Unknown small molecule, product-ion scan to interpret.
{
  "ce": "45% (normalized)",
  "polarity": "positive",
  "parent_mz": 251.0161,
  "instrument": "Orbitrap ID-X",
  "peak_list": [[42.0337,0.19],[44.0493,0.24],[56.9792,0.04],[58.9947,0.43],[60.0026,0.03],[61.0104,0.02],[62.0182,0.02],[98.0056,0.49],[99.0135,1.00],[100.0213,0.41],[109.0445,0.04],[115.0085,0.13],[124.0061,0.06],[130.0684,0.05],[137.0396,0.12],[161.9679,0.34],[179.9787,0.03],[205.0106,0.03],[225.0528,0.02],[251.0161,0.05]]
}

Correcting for [M+H]+, the parent compound comes out at 251.0161 - 1.0073 = 250.0088 Da.
Mass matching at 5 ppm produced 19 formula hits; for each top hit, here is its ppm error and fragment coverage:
C6H8FN4O2PS -0.6 ppm, 88%
C7H8ClFN4OS -1.3 ppm, 82%
C7H10N2O4S2 +2.5 ppm, 94%
C9H12Cl2N2S -4.0 ppm, 79%
Of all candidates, C7H10N2O4S2 explains the product ions best (+2.5 ppm, RDBE 4).
Can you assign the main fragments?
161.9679 C4H4NO2S2+, loss of C3H7NO2
100.0213 C4H6NS+, loss of C3H5NO4S
99.0135 C4H5NS+, loss of C3H6NO4S
98.0056 C4H4NS+, loss of C3H7NO4S
44.0493 C2H6N+, loss of C5H5NO4S2
Result: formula C7H10N2O4S2, SMILES Cc1ncc(S(=O)(=O)N(C)CC(=O)O)s1
